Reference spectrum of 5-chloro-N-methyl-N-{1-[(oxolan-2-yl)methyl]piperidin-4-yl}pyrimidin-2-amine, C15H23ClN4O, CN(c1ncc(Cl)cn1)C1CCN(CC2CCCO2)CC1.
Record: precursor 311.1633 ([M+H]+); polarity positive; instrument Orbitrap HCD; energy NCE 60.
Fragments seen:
dominant: [43.018 [C2H3O+]; 55.054 [C4H7+]; 67.054 [C5H7+]; 70.065 [C4H8N+]; 84.080 [C5H10N+]; 85.064 [C5H9O+]; 98.096 [C6H12N+]; 124.112 [C8H14N+]; 168.138 [C10H18NO+]]
intermediate: [44.049 [C2H6N+]; 57.070 [C4H9+]; 81.070 [C6H9+]; 83.049 [C5H7O+]; 114.091 [C6H12NO+]]
